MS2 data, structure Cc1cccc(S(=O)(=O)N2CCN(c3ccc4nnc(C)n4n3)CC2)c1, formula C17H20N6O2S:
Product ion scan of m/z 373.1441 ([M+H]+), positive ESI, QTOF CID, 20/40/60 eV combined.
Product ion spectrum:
121.0748|3;
122.0756|2;
135.0678|21 = C6H7N4+;
136.0765|2;
148.0783|3;
149.0845|2;
162.0790|11 = C7H8N5+;
163.0857|6;
176.0935|16 = C8H10N5+;
189.0939|6;
190.1086|19 = C9H12N5+;
217.1200|12 = C10H13N6+;
373.1447|100 = C17H21N6O2S+
